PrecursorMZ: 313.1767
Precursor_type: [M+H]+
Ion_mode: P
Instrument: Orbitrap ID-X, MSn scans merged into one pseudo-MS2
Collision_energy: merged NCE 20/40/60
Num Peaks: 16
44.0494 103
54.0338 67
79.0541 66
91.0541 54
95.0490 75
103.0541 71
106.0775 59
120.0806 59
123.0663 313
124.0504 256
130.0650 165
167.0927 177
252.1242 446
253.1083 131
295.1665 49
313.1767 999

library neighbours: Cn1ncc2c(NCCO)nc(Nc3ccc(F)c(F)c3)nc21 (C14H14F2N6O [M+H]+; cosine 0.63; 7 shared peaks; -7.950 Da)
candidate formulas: C15H30ClFOS (+1.4 ppm), C16H20N6O (-1.4 ppm), C18H23F3O (-2.2 ppm), C13H29O6P (-2.4 ppm); 14 CHNOPSFCl formulas within 5 ppm
formula: C16H20N6O
precursor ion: C16H21N6O+
fragments: 252.1242 C14H14N5+, 120.0806 C8H10N+, 106.0775 C8H10+, 103.0541 C8H7+, 44.0494 C2H6N+
rdbe: 10
smiles: Cc1cc(C)cc(Nc2nc(NCCO)c3cnn(C)c3n2)c1
